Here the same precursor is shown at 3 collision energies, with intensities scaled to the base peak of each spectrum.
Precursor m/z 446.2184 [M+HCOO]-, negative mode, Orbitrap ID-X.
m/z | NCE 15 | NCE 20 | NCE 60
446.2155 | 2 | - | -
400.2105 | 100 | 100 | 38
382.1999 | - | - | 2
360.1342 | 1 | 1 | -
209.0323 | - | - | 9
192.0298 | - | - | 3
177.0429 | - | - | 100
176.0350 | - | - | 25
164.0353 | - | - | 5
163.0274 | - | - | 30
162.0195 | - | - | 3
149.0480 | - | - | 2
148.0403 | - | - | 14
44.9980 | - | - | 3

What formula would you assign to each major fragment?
177.0429 C9H7NO3-; 176.0350 C9H6NO3-; 163.0274 C8H5NO3-; 148.0403 C8H6NO2-
Which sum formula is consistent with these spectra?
C23H31NO5
Which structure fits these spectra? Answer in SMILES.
CC1CCC2C(C)(C)C(O)C(O)CC2(C)C12Cc1c(O)cc3c(c1O2)CNC3=O
Compound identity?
Chartarlactam J
